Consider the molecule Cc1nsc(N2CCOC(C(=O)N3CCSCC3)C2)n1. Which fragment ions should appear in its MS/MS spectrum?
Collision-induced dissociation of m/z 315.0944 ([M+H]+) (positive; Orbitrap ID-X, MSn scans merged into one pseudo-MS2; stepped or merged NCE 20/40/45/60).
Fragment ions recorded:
MZ,RelativeIntensity
42.0338,2
44.0494,4
56.0493,4
70.0286,2
74.0057,4
84.0442,22
85.0520,9
86.0057,5
88.0213,4
101.0165,4
104.0526,4
110.0473,4
111.0551,6
116.0163,15
128.0275,2
130.0318,4
142.0432,3
143.0272,5
184.0538,83
315.0942,100
